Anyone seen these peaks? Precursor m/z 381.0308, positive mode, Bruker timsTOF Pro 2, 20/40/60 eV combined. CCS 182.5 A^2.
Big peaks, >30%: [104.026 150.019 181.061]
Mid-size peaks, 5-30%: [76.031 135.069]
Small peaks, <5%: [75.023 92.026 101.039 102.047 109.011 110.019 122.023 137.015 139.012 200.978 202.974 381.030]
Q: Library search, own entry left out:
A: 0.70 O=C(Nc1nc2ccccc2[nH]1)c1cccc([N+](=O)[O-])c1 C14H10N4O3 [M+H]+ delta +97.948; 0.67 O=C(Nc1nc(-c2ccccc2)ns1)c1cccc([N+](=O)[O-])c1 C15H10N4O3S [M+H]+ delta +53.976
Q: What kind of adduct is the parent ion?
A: [M+H]+
Q: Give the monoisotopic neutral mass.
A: 380.0234
Q: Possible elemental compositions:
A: C16H13ClN2O5S (+0.4 ppm), C10H17FO10S2 (-3.1 ppm), C8H9ClF4N6O5 (-6.3 ppm), C11H19ClFO7PS (-7.0 ppm), C12H14ClF4O5P (+8.3 ppm); 205 CHNOPSFCl formulas within 10 ppm
Q: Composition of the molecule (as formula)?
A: C16H13ClN2O5S
Q: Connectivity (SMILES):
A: CN(C(=O)c1cccc([N+](=O)[O-])c1)C1CS(=O)(=O)c2ccc(Cl)cc21
Q: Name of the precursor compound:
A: N-(5-chloro-1,1-dioxo-2,3-dihydro-1lambda6-benzothiophen-3-yl)-N-methyl-3-nitrobenzamide
